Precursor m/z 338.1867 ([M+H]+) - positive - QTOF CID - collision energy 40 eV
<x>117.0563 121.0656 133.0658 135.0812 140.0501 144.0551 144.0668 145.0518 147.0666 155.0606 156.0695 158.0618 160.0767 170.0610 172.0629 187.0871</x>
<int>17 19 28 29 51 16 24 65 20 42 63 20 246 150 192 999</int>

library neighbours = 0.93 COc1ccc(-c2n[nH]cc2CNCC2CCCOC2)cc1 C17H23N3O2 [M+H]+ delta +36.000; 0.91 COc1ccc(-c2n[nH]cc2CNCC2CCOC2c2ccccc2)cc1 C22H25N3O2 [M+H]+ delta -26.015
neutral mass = 337.1790
candidate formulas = C20H23N3O2 (+1.2 ppm), C17H27ClF3N (+3.0 ppm), C15H23F4N3O (+5.0 ppm), C13H28N3O5P (+8.2 ppm), C16H19N9 (+9.1 ppm); 30 CHNOPSFCl formulas within 10 ppm
formula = C20H23N3O2
rdbe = 11
smiles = COc1ccc(CCNCc2c[nH]nc2-c2ccc(OC)cc2)cc1
